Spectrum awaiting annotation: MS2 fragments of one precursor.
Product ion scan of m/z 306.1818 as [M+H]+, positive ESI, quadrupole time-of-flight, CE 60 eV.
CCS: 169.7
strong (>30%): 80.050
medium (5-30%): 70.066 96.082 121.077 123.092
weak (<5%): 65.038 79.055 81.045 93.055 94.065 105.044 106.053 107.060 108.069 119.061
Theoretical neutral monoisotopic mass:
305.1739
Best-fit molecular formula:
C16H23N3O3
Proposed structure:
Cc1nc(C)c(C(=O)N2CCCC(CCC(=O)O)C2)nc1C
